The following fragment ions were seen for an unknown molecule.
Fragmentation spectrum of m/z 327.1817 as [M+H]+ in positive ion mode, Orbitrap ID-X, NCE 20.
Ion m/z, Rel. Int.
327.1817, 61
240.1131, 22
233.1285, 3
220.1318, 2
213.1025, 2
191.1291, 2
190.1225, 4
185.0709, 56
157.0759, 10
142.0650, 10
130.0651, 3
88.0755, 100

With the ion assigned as [M+H]+, the free molecule has mass 327.1817 - 1.0073 = 326.1744.
How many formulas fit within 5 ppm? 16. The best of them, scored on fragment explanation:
C9H24FN8O2P +0.1 ppm, 99%
C10H24ClFN8O -0.4 ppm, 88%
C18H22N4O2 +0.5 ppm, 100%
C15H23FN4O3 -3.1 ppm, 53%
C13H22F4N4O +4.4 ppm, 57%
Top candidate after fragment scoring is C18H22N4O2 at +0.5 ppm with RDBE 10.
Working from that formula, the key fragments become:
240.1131 C14H14N3O+, loss of morpholine (C4H9NO)
190.1225 C12H16NO+, loss of C6H7N3O
157.0759 C10H9N2+, loss of C8H14N2O2
142.0650 C10H8N+, loss of C8H15N3O2
130.0651 C9H8N+, loss of C9H15N3O2
88.0755 C4H10NO+, loss of C14H13N3O
Assign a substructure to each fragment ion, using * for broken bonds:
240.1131 *C(CNc1oc(CC)nc1C#N)c1ccccc1
190.1225 *CC(c1ccccc1)N1CCOCC1
88.0755 *N1CCOCC1
Verdict: CCc1nc(C#N)c(NCC(c2ccccc2)N2CCOCC2)o1 (formula C18H22N4O2).
Spatial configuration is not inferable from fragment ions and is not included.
